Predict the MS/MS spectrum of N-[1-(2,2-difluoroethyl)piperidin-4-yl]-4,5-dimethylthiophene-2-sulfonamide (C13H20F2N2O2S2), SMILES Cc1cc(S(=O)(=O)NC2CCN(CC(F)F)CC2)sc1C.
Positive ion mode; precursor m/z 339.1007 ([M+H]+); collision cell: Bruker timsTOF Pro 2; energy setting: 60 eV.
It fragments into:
|m/z|intensità|assegnazione|
|:-:|:-:|:-:|
|74.0412|10|C3H5FN+|
|82.0663|19|C5H8N+|
|83.0738|3|C5H9N+|
|92.0319|70|C3H4F2N+|
|94.0470|37|C3H6F2N+|
|95.0741|3|C6H9N+|
|96.0822|5|C6H10N+|
|97.0117|3||
|99.0275|21||
|106.0471|4|C4H6F2N+|
|111.0275|6||
|115.0674|5|C5H8FN2+|
|120.0629|100|C5H8F2N+|
|127.0217|12||
|128.0874|3|C7H11FN+|
|133.0707|7||
|135.0734|8|C5H9F2N2+|
|146.0784|16|C7H10F2N+|
|148.0939|62|C7H12F2N+|
